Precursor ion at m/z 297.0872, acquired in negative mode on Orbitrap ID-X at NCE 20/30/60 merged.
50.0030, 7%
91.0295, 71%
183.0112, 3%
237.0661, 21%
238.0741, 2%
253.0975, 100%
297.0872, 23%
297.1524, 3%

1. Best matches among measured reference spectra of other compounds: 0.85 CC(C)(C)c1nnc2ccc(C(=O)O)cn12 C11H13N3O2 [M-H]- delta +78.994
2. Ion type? [M-H]-
3. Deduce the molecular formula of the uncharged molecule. C16H14N2O4
4. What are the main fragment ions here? 253.0975 C15H13N2O2-, 237.0661 C14H9N2O2-
5. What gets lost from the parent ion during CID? CO2 (carbon dioxide) to 253.0975
6. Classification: Benzopyrans / 1-benzopyrans
7. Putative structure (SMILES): CC(C)c1ccc2oc3nc(N)c(C(=O)O)cc3c(=O)c2c1
8. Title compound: amlexanox
